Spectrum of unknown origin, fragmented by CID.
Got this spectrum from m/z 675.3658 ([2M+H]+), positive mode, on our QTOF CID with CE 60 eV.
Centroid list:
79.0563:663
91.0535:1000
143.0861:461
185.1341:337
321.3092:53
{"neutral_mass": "337.1790", "precursor_ion": "C40H47N6O4+", "fragments": "185.1341 C14H17+, 91.0535 C7H7+", "formula": "C20H23N3O2", "rdbe": "11", "smiles": "Cn1ccc(NC(=O)C2(Cc3ccccc3)CC3CCC2C3)nc1=O"}
